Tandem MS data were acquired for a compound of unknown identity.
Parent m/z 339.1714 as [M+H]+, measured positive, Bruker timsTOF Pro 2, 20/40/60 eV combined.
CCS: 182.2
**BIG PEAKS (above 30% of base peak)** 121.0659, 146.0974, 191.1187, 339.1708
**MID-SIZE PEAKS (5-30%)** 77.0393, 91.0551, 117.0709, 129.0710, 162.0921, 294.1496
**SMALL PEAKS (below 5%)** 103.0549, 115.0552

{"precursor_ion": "C20H23N2O3+", "neutral_losses": "CH3NO (formamide (or NH3 + CO)) to 294.1496", "formula": "C20H22N2O3", "groups": "amide; phenol; benzene ring; pyrrolidine", "name": "1-[2-(4-hydroxy-2-methylphenyl)acetyl]-3-phenylpyrrolidine-3-carboxamide", "smiles": "Cc1cc(O)ccc1CC(=O)N1CCC(C(N)=O)(c2ccccc2)C1"}
